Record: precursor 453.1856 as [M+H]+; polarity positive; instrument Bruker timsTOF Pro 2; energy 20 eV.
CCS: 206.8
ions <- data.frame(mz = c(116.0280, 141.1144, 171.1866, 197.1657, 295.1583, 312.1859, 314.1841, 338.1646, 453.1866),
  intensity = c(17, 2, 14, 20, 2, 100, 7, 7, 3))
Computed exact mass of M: 452.1777
Ion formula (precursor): C18H29N8O2S2+
Going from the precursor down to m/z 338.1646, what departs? C3H5N3S
Formula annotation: C18H28N8O2S2
Compute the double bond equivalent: 9
Annotated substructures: urea
Elucidated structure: Cc1nnc(NC(=O)NCC2(C)CC(NC(=O)Nc3nnc(C)s3)CC(C)(C)C2)s1
